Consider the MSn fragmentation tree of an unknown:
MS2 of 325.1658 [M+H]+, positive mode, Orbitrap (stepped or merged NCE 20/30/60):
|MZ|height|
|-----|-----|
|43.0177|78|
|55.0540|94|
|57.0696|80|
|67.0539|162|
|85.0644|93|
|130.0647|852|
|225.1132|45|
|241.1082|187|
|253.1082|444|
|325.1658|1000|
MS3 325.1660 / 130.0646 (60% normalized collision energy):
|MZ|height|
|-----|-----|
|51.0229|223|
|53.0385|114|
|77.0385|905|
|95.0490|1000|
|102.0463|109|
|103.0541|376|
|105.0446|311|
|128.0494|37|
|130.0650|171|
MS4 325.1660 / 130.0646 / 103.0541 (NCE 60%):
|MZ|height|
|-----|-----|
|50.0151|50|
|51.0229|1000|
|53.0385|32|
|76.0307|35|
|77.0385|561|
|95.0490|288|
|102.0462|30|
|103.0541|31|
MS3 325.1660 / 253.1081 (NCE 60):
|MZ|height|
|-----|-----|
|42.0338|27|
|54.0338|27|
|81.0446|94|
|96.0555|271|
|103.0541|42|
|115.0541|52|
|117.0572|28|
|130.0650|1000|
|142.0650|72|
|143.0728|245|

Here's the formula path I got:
C18H21N4O2+, minus C9H13N3O2 gives C9H8N+, minus CHN gives C8H7+
C18H21N4O2+, minus C4H8O gives C14H13N4O+
Formula: C18H20N4O2
Smiles: O=C(Cn1ccc2ccccc21)Nc1cnn(C2CCOCC2)c1
